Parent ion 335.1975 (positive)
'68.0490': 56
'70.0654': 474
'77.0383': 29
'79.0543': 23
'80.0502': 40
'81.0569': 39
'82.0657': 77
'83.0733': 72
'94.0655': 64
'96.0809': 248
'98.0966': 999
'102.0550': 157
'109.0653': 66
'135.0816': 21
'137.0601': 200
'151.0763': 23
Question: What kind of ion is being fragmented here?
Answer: [M+H]+
Question: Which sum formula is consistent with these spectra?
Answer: C18H26N2O4
Question: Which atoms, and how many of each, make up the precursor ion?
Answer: C18H27N2O4+
Question: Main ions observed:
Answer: 98.0966 C6H12N+, 96.0809 C6H10N+, 70.0654 C4H8N+
Question: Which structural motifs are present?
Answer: amide; methoxy; tertiary amine; benzene ring; piperidine
Question: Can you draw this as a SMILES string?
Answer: COc1ccc2c(c1)OCCN(C(=O)COC1CCN(C)CC1)C2
Question: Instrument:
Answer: Bruker timsTOF Pro 2
Question: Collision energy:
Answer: 60 eV
Question: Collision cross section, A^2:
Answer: 179.2
